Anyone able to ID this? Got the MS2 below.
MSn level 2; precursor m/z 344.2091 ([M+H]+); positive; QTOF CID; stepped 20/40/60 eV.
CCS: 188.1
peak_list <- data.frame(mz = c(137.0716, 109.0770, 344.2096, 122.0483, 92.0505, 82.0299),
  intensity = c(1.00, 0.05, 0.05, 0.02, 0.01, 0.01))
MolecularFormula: C18H25N5O2. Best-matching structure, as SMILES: CCc1nn(C)cc1C(=O)N1CCC2CCC21c1nnc(C(C)C)o1.
